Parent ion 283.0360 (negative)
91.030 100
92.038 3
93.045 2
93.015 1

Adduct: [M-H]-
Neutral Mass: 284.0431
Formula: C12H10F2N2O2S
Precursor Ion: C12H9F2N2O2S-
Rdbe: 8
Smiles: S(=O)(=O)(Cc1ccc(F)cc1F)Nc1ccccn1
Name: 1-(2,4-difluorophenyl)-N-(pyridin-2-yl)methanesulfonamide
Instrument: Bruker timsTOF Pro 2
Collision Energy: 60 eV
Ccs: 156.6
